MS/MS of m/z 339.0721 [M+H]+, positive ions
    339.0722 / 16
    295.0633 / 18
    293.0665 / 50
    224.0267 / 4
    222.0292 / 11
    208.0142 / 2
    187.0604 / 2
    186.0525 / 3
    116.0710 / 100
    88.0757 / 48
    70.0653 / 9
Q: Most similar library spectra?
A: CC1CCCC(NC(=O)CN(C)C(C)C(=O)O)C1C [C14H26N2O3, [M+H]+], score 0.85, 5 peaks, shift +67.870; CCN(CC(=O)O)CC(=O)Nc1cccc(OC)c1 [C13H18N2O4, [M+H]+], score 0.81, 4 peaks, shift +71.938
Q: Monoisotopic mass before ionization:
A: 338.0645
Q: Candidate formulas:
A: C13H14ClF3N2O3 (+0.9 ppm), C15H13F2N2O3P (+4.8 ppm), C16H15FO5S (+7.1 ppm); 107 CHNOPSFCl formulas within 10 ppm
Q: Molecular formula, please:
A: C13H14ClF3N2O3
Q: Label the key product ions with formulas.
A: 293.0665 C12H13ClF3N2O+; 116.0710 C5H10NO2+; 88.0757 C4H10NO+; 70.0653 C4H8N+
Q: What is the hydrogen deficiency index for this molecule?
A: 6
Q: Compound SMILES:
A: c1(C(F)(F)F)cc(NC(=O)CN(C)C(C)C(=O)O)ccc1Cl
Q: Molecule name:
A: 2-[({[4-chloro-3-(trifluoromethyl)phenyl]carbamoyl}methyl)(methyl)amino]propanoic acid
Q: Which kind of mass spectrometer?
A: Bruker timsTOF Pro 2
Q: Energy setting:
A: 20/40/60 eV combined
Q: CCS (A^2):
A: 173.7
